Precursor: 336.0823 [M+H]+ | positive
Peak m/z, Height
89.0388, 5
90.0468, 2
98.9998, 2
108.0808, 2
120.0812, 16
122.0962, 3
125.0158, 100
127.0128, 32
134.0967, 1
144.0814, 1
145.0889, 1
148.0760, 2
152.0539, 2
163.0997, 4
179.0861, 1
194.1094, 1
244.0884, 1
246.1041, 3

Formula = C17H18ClNO2S
Fragments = 163.0997 C10H13NO+; 125.0158 C7H6Cl+; 122.0962 C8H12N+; 120.0812 C8H10N+; 89.0388 C7H5+
Groups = amide, benzene ring, aryl chloride
Smiles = c1ccc(C)c(NC(=O)CS(=O)Cc2cccc(Cl)c2)c1C
Instrument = Bruker timsTOF Pro 2
Collision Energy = 40 eV
Ccs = 171.8
